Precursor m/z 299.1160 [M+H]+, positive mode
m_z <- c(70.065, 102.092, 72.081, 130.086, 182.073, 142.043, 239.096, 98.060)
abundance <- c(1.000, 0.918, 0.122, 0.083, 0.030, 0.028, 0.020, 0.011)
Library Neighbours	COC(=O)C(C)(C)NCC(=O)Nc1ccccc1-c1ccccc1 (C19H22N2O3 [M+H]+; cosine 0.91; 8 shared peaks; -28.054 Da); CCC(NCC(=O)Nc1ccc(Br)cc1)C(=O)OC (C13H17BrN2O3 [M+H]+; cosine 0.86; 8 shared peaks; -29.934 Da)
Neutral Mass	298.1084
Formula	C14H19ClN2O3
Rdbe	6
Smiles	c1cc(C)cc(Cl)c1NC(=O)CNC(CC)C(=O)OC
Instrument	Bruker timsTOF Pro 2
Collision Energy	40 eV
Ccs	174.0
